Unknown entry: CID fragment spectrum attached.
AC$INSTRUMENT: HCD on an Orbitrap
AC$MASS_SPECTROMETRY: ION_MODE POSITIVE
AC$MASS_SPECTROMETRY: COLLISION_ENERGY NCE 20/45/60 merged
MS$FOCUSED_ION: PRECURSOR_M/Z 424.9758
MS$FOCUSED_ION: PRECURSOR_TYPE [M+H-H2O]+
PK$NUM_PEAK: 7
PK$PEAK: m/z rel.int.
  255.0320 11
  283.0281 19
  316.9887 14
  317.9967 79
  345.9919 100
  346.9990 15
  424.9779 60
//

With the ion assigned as [M+H-H2O]+, the free molecule has mass 424.9758 + 17.0033 = 441.9791.
Mass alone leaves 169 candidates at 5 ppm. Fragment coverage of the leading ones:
C17H12Cl2N2O6S -0.5 ppm, 100%
C13H15O11PS2 -0.6 ppm, 100%
C14H15ClO10S2 -1.0 ppm, 100%
Fragments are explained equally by C17H12Cl2N2O6S and C13H15O11PS2; identified formula C17H12Cl2N2O6S (-0.5 ppm, RDBE 12).
Annotated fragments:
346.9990 C16H9Cl2N2O3+, loss of CH2O2S
345.9919 C16H9ClNO4S+, loss of CH2ClNO
316.9887 C15H7Cl2N2O2+, loss of C2H4O3S
283.0281 C15H8ClN2O2+, loss of C2H3ClO3S
Pieces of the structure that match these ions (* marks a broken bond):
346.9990 *c1ccc2c(NC(N)=O)c(C(=O)c3ccc(Cl)cc3Cl)oc2c1
Thus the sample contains Lirimilast (C17H12Cl2N2O6S), drawn as CS(=O)(=O)Oc1ccc2c(NC(N)=O)c(C(=O)c3ccc(Cl)cc3Cl)oc2c1.
